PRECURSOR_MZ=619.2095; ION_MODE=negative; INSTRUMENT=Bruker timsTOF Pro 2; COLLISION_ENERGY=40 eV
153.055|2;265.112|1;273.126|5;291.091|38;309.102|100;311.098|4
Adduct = [2M-H]-
Neutral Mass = 310.1084
Formula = C15H19ClN2O3
Smiles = CC(NC(=O)C1CCC(C(=O)O)CC1)c1ccc(Cl)cn1
Name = 4-{[(1S)-1-(5-chloropyridin-2-yl)ethyl]carbamoyl}cyclohexane-1-carboxylic acid
